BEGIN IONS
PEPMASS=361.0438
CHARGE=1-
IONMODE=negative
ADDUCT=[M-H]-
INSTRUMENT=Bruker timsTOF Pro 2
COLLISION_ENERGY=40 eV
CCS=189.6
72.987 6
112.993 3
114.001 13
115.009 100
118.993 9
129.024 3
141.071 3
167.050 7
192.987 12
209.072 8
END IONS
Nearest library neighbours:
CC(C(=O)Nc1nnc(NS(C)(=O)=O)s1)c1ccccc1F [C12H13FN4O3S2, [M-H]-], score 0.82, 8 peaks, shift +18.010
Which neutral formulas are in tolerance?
C15H14N4O3S2 (+1.0 ppm), C9H19ClN4O5S2 (+7.0 ppm), C11H17ClF6O2S (-8.6 ppm); 161 CHNOPSFCl formulas within 10 ppm
Molecular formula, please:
C15H14N4O3S2
Fragment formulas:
192.987 C3H5N4O2S2-; 129.024 C3H5N4S-; 115.009 C2H3N4S-
Count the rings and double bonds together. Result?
11
Structural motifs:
amide, sulfonamide, benzene ring
Candidate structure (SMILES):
CS(=O)(=O)Nc1nnc(NC(=O)Cc2ccc3ccccc3c2)s1
Proposed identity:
N-(5-methanesulfonamido-1,3,4-thiadiazol-2-yl)-2-(naphthalen-2-yl)acetamide
